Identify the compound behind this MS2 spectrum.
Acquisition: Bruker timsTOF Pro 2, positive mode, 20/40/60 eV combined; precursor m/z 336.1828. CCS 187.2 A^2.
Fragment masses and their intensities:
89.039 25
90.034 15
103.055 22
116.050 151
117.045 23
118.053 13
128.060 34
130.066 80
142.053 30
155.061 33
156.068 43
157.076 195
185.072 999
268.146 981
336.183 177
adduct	[M+H]+
formula	C19H21N5O
groups	amide, benzene ring, pyrrolidine, pyrazole
smiles	Cc1ccnn1-c1ccc(C(=O)N2CCCC2Cn2cccn2)cc1
name	5-methyl-1-(4-{2-[(1H-pyrazol-1-yl)methyl]pyrrolidine-1-carbonyl}phenyl)-1H-pyrazole
